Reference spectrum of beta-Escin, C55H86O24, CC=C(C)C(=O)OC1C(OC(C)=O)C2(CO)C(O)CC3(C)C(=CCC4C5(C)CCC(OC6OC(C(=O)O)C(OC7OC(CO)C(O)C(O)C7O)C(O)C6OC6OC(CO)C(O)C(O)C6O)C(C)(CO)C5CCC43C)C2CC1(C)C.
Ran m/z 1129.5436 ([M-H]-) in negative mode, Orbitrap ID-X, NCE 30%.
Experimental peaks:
m/z	Height [%]
179.0555	14
143.0353	14
139.0030	50
119.0345	41
113.0239	56
101.0239	55
95.0135	23
89.0238	79
85.0289	100
71.0132	46
59.0133	37
